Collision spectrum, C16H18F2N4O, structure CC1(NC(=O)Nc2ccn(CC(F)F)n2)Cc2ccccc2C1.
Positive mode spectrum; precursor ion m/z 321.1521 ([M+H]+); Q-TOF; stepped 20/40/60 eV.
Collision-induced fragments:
91.055;0.19, 115.055;0.02, 116.063;0.05
126.047;0.02, 129.071;0.04, 131.086;0.42
134.036;0.02, 148.069;0.04, 154.042;0.19
174.048;1.00, 191.075;0.97, 321.152;0.02
